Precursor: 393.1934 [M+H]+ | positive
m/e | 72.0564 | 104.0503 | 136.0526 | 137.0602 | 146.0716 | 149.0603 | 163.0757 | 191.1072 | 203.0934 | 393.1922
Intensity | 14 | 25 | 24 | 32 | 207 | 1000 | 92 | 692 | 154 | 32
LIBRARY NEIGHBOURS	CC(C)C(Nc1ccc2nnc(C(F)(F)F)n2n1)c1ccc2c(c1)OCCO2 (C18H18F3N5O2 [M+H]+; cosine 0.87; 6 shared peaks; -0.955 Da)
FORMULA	C22H24N4O3
FRAGMENTS	203.0934 C10H11N4O+, 191.1072 C12H15O2+, 163.0757 C10H11O2+, 149.0603 C9H9O2+, 146.0716 C8H8N3+
GROUPS	amide; benzene ring
SMILES	CC(C)C(NC(=O)Cn1cnc(-c2ccccc2)n1)c1ccc2c(c1)OCCO2
NAME	N-[1-(2,3-dihydro-1,4-benzodioxin-6-yl)-2-methylpropyl]-2-(3-phenyl-1H-1,2,4-triazol-1-yl)acetamide
INSTRUMENT	Bruker timsTOF Pro 2
COLLISION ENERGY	40 eV
CCS	207.3
